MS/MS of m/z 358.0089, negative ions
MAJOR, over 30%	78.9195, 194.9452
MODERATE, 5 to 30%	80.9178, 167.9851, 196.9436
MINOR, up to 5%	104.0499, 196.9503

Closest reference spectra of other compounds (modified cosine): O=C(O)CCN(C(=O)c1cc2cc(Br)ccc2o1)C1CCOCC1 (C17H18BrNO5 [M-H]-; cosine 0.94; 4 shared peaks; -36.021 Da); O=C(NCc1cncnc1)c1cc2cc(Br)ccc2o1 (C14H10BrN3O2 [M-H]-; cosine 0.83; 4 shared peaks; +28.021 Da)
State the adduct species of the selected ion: [M-H]-
Top-ranked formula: C17H14BrNO3
What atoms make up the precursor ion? C17H13BrNO3-
Product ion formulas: 194.9452 C8H4BrO-, 104.0499 C7H6N-, 78.9195 Br-
What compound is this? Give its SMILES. O=C(NC(CO)c1ccccc1)c1cc2cc(Br)ccc2o1
Q: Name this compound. 5-bromo-N-(2-hydroxy-1-phenylethyl)-1-benzofuran-2-carboxamide
Instrument: Bruker timsTOF Pro 2
CE: 40 eV
Collision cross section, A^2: 180.5
